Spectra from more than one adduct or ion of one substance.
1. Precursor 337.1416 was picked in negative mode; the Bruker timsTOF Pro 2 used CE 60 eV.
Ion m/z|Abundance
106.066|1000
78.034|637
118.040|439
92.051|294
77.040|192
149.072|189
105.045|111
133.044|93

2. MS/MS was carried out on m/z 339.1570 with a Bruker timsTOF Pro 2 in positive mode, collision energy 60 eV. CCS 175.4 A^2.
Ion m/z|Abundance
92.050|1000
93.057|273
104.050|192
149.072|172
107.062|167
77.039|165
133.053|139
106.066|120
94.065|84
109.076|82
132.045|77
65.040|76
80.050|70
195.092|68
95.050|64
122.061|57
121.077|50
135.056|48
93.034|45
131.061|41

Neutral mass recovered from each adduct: 338.1489 from 337.1416 as [M-H]-, 338.1497 from 339.1570 as [M+H]+.
- Suggest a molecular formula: C17H18N6O2
- Exercise: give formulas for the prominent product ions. from the [M+H]+ precursor, 149.072 C8H9N2O+, 107.062 C6H7N2+, 93.057 C6H7N+, 92.050 C6H6N+, 77.039 C6H5+
- Structure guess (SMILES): n1cccc(CNC(=O)CCNC(=O)Cn2nnc3ccccc32)c1
